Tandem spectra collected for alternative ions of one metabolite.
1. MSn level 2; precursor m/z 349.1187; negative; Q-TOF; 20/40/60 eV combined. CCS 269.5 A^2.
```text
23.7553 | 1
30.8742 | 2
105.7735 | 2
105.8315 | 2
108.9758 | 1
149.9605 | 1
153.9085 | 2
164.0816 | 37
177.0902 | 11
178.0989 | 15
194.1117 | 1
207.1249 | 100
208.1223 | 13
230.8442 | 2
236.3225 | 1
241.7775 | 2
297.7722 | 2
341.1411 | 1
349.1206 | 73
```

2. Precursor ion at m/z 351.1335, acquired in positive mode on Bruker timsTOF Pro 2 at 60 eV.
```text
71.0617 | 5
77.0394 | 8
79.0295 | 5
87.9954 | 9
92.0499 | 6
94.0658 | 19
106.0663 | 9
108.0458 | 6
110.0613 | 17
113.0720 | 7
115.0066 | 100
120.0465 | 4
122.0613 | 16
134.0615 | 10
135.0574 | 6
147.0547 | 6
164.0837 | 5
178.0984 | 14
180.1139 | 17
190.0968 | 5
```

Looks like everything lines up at 350.1260 from 349.1187 as [M-H]-, 350.1262 from 351.1335 as [M+H]+ neutral.
{"formula": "C15H19ClN6O2", "fragments": "from the [M+H]+ precursor, 180.1139 C9H14N3O+, 134.0615 C8H8NO+, 115.0066 C4H4ClN2+, 110.0613 C6H8NO+, 94.0658 C6H8N+", "smiles": "CN(C)c1nc(O)cc(C2CCN(C(=O)Cn3cc(Cl)cn3)C2)n1"}
